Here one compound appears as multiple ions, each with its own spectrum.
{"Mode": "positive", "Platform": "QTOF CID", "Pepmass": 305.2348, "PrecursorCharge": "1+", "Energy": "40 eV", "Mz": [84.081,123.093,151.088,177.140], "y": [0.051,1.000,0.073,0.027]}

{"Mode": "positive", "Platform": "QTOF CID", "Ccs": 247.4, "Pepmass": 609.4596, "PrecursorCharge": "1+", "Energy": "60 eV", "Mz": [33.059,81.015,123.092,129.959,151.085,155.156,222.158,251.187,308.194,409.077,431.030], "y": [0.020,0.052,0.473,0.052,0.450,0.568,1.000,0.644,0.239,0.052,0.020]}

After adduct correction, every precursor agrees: 304.2275 from 305.2348 as [M+H]+, 304.2262 from 609.4596 as [2M+H]+.
1. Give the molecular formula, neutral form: C17H28N4O
2. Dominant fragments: from the [M+H]+ precursor, 151.088 C8H11N2O+; 123.093 C7H11N2+; 84.081 C5H10N+
3. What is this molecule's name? 1-[4-(cyclobutylamino)piperidin-1-yl]-2-(3,5-dimethyl-1H-pyrazol-4-yl)propan-1-one
4. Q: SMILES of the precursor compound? Cc1n[nH]c(C)c1C(C)C(=O)N1CCC(NC2CCC2)CC1
